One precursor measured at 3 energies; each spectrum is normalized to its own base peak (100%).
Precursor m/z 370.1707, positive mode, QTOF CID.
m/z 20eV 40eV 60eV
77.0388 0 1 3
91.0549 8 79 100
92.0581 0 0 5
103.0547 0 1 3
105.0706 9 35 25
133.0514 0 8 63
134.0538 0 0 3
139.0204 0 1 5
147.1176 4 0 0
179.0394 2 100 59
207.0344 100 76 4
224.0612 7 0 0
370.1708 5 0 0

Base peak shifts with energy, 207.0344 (C8H7N4OS+) first, then 91.0549 (C7H7+) at the top of the ramp.
{"adduct": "[M+H]+", "fragments": "207.0344 C8H7N4OS+, 179.0394 C7H7N4S+, 133.0514 C6H5N4+, 105.0706 C8H9+, 91.0549 C7H7+", "formula": "C19H23N5OS", "smiles": "CC(C)CC(NC(=O)CSc1ncnc2c1cnn2C)c1ccccc1"}
